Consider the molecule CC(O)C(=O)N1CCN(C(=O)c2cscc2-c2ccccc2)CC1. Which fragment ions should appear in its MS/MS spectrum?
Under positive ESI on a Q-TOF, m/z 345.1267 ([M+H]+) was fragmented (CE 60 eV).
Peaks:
+++ [>30%]: m/z 115.055, 159.027
++ [5-30%]: m/z 187.022
CCS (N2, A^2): 178.1
